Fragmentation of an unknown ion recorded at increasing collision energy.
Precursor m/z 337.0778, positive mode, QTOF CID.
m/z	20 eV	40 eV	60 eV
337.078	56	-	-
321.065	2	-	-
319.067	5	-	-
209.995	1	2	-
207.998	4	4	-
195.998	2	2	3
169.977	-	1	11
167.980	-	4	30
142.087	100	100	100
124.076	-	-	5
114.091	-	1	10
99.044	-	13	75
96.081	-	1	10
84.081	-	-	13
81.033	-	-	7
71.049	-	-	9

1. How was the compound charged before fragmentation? [M+H]+
2. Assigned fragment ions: 142.087 C7H12NO2+, 99.044 C5H7O2+, 84.081 C5H10N+
3. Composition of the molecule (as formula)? C16H17ClN2O2S
4. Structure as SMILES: O=C(O)C1CCCN(Cc2nc(-c3cccc(Cl)c3)cs2)C1
5. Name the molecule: 1-{[4-(3-chlorophenyl)-1,3-thiazol-2-yl]methyl}piperidine-3-carboxylic acid
